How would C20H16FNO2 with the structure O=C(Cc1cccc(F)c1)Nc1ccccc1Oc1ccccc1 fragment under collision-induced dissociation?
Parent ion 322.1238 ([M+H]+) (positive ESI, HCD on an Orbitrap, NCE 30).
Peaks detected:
186.0914(100);
109.0445(38);
145.0283(16);
93.0569(11);
136.0391(6);
108.0439(3)
